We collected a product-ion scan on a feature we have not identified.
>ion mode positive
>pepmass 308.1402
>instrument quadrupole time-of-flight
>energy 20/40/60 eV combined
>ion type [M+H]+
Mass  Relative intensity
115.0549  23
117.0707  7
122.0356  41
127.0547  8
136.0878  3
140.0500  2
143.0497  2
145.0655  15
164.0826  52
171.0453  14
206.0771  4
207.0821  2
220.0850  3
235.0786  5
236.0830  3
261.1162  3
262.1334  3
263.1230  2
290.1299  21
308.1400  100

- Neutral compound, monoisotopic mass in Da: 307.1321
- What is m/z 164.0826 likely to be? C8H10N3O+
- So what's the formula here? C18H17N3O2
- Annotated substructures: amide; benzene ring; furan; pyrazole
- Deduced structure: c1ccc(-c2ccoc2C(=O)Nc2cc3n(n2)CCCC3)cc1
